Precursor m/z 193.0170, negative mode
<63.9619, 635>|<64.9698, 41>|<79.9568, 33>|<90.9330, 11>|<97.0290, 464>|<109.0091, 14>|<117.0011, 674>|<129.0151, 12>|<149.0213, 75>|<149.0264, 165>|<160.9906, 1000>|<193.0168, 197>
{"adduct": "[M-H]-", "formula": "C6H10O5S", "precursor_ion": "C6H9O5S-", "fragments": "160.9906 C5H5O4S-; 149.0264 C5H9O3S-; 117.0011 C4H5O2S-; 97.0290 C5H5O2-; 79.9568 O3S-; 64.9698 HO2S-; 63.9619 O2S-", "smiles": "COC1(C(=O)O)CCS(=O)(=O)C1", "instrument": "Orbitrap ID-X", "collision_energy": "NCE 20%"}
